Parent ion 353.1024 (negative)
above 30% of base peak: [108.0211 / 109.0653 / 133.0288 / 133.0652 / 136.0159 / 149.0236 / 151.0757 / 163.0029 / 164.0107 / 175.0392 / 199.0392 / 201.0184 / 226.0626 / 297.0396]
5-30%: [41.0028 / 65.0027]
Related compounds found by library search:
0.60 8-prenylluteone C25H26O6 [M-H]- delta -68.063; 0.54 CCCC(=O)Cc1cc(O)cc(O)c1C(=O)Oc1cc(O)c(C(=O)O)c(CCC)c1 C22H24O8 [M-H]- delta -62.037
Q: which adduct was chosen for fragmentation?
[M-H]-
Formulas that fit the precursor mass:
C20H18O6 (-1.9 ppm), C11H23ClF3N2O3P (+2.8 ppm), C9H20ClN8O3P (+3.5 ppm), C13H23F5OS2 (-3.9 ppm); 50 CHNOPSFCl formulas within 5 ppm
Neutral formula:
C20H18O6
Origin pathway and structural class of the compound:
Shikimates and Phenylpropanoids > Isoflavonoids > Isoflavones
Elucidated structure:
CC(C)=CCc1c(O)cc(O)c2c(=O)c(-c3ccc(O)cc3O)coc12
Molecule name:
2,3-Dehydrokievitone
Instrument:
Orbitrap ID-X
Which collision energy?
NCE 60%
